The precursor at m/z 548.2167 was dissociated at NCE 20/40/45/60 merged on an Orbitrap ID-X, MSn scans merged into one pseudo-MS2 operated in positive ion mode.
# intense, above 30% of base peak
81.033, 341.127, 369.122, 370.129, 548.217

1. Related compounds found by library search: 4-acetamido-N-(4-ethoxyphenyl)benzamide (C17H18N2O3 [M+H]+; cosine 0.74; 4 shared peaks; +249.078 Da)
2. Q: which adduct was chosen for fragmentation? [M+Na]+
3. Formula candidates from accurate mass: C18H41FN3O9PS (-2.0 ppm), C31H31N3O5 (+2.1 ppm), C16H35F3N7O7P (-2.5 ppm), C20H37Cl2F4N5O2 (+2.7 ppm), C22H41FN3O4PS2 (+2.8 ppm); 158 CHNOPSFCl formulas within 5 ppm
4. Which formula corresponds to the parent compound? C31H31N3O5
5. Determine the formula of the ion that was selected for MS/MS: C31H31N3NaO5+
6. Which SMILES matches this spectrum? COc1ccc(C2Nc3ccccc3C(=O)N2Cc2ccco2)cc1COc1c(C)cc(NC(C)=O)cc1C
